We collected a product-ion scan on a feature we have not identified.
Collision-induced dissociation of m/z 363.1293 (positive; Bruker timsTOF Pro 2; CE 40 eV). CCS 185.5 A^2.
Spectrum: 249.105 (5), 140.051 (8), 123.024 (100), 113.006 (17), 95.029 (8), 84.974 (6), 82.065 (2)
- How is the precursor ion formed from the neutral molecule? [M+H]+
- Elemental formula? C17H19FN4O2S
- Connectivity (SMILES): CCc1nnsc1C(=O)N1CCC(NC(=O)c2ccc(F)cc2)CC1
